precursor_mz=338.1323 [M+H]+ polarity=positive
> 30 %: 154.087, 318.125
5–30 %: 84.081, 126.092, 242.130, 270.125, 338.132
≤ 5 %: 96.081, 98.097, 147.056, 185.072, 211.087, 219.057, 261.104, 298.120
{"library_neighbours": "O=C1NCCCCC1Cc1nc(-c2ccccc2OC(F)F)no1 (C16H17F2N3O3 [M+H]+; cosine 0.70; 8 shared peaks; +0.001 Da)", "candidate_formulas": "C11H21ClFN7S (-0.4 ppm), C11H23N5O3S2 (+2.3 ppm), C16H17F2N3O3 (+3.6 ppm), C12H21F5NO2P (+6.0 ppm); 58 CHNOPSFCl formulas within 10 ppm", "formula": "C16H17F2N3O3", "precursor_ion": "C16H18F2N3O3+", "groups": "lactam; benzene ring", "name": "3-{3-[2-(difluoromethoxy)phenyl]-1,2,4-oxadiazol-5-yl}-1-methylazepan-2-one", "smiles": "CN1CCCCC(c2nc(-c3ccccc3OC(F)F)no2)C1=O", "instrument": "Bruker timsTOF Pro 2", "collision_energy": "20/40/60 eV combined", "ccs": "172.0"}
